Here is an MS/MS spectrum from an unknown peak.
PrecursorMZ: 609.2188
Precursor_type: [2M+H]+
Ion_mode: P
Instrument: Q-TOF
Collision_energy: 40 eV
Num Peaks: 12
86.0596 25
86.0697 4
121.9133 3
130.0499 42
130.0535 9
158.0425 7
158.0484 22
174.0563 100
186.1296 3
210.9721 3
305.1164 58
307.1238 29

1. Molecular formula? C15H16N2O5
2. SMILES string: COc1ccc2[nH]c(C(=O)N3CCOC(C(=O)O)C3)cc2c1
